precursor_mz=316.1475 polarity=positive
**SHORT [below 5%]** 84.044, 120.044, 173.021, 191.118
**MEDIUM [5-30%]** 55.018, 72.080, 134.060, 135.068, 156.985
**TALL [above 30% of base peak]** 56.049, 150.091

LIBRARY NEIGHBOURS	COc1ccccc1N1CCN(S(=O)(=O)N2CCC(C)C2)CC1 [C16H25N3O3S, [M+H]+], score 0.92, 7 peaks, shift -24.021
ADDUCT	[M+H]+
FORMULA	C17H21N3OS
FRAGMENTS	191.118 C11H15N2O+; 150.091 C9H12NO+; 135.068 C8H9NO+; 134.060 C8H8NO+; 120.044 C7H6NO+; 72.080 C4H10N+; 56.049 C3H6N+
SMILES	COc1ccccc1N1CCN(N=C(C)c2cccs2)CC1
NAME	4-(2-methoxyphenyl)-N-[1-(2-thienyl)ethylidene]-1-piperazinamine
INSTRUMENT	Orbitrap ID-X
COLLISION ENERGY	NCE 60
